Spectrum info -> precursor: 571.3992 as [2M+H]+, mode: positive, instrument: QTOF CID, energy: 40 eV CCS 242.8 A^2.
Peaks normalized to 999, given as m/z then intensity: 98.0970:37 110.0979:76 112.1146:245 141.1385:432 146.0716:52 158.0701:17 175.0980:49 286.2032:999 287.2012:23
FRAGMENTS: 286.2032 C16H24N5+; 175.0980 C9H11N4+; 146.0716 C8H8N3+; 141.1385 C8H17N2+; 110.0979 C7H12N+; 98.0970 C6H12N+
FORMULA: C16H23N5
RDBE: 8
SMILES: CC1CCNCCC1NCc1nncn1-c1ccccc1
